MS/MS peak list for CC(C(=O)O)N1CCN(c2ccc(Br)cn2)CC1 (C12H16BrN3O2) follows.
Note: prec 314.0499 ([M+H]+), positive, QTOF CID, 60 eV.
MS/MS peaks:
peak,m/z (Th),RelativeIntensity,label
1,119.0611,26,C7H7N2+
2,120.0683,14,C7H8N2+
3,155.9450,100,C5H3BrN+
4,172.9715,12,C5H6BrN2+
5,184.9721,7,C6H6BrN2+
6,196.9718,12,C7H6BrN2+
7,198.9872,42,C7H8BrN2+
8,225.0034,14,C9H10BrN2+
